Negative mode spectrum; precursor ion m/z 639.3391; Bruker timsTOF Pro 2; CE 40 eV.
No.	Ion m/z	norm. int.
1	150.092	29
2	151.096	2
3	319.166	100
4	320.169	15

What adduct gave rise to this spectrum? [2M-H]-
Q: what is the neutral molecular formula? C17H24N2O4
Any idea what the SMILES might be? CC1(C)CCc2onc(C(=O)N3CCCCC3CC(=O)O)c2C1
